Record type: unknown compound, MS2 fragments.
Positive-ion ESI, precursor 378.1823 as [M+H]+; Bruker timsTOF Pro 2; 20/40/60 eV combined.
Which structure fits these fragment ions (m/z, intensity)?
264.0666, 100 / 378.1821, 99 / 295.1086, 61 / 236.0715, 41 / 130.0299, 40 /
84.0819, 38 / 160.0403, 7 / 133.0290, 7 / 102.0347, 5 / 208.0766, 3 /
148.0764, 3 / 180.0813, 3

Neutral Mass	377.1739
Precursor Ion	C22H24N3O3+
Fragments	295.1086 C17H15N2O3+; 264.0666 C16H10NO3+; 236.0715 C15H10NO2+; 130.0299 C8H4NO+; 84.0819 C5H10N+
Diagnostic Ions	84.0819 = tetrahydropyridinium (piperidine type)
Formula	C22H23N3O3
Rdbe	13
Groups	amide, imide, secondary amine, benzene ring, piperidine
Smiles	CN(C(=O)c1cccc(CN2C(=O)c3ccccc3C2=O)c1)C1CCNCC1
Name	3-[(1,3-dioxo-2,3-dihydro-1H-isoindol-2-yl)methyl]-N-methyl-N-(piperidin-4-yl)benzamide
